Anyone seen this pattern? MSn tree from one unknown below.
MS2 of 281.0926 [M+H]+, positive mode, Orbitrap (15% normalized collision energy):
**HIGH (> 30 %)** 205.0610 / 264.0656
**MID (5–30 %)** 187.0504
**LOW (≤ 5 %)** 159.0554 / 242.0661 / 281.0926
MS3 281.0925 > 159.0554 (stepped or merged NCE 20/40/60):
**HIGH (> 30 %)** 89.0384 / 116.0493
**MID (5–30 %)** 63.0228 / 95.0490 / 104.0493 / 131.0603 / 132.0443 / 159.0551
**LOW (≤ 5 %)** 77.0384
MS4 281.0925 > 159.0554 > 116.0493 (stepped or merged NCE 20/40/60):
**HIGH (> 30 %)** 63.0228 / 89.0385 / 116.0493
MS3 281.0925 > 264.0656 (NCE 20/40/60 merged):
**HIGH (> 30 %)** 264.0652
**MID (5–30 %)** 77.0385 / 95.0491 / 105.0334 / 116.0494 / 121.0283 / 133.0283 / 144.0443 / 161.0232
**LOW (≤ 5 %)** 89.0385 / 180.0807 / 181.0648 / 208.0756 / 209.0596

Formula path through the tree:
C16H13N2O3+ -(C7H6O2)-> C9H7N2O+ -(CHNO)-> C8H6N+
C16H13N2O3+ -(H3N)-> C16H10NO3+
Formula: C16H12N2O3. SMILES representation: NC(=O)c1nc(-c2ccccc2)oc1Oc1ccccc1.
